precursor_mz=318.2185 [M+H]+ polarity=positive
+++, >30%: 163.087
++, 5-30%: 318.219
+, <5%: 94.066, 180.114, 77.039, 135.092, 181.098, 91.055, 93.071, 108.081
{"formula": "C18H27N3O2", "fragments": "163.087 C9H11N2O+", "smiles": "CCOC1CC(NC(=O)c2nc(C)n3c2CCCC3)C12CCC2", "name": "N-{3-ethoxyspiro[3.3]heptan-1-yl}-3-methyl-5H,6H,7H,8H-imidazo[1,5-a]pyridine-1-carboxamide", "instrument": "Bruker timsTOF Pro 2", "collision_energy": "20/40/60 eV combined", "ccs": "188.1"}
